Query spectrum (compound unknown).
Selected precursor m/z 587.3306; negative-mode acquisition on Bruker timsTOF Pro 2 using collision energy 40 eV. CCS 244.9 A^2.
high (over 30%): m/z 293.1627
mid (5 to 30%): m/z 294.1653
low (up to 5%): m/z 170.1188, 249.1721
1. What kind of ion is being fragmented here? [2M-H]-
2. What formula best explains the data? C14H22N4O3
3. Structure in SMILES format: C(C1CCCCC1)C(NC(=O)C(C)n1cncn1)C(=O)O
